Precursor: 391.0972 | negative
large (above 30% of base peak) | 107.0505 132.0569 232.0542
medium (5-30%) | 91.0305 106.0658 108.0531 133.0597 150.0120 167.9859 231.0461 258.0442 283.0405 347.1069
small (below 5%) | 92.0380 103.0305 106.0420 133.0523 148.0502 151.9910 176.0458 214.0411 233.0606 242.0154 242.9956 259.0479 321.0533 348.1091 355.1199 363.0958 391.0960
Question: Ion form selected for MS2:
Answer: [M-H]-
Question: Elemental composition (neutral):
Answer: C21H17ClN4O2
Question: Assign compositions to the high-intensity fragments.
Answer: 283.0405 C14H8ClN4O-, 232.0542 C13H11ClNO-, 167.9859 C7H3ClNO2-, 132.0569 C7H6N3-, 107.0505 C7H7O-
Question: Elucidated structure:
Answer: c1cc2nnc(C)n2cc1C(=O)Nc1cc(Cl)ccc1Oc1ccc(C)cc1
Question: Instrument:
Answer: Bruker timsTOF Pro 2
Question: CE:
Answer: 40 eV
Question: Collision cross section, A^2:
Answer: 192.0
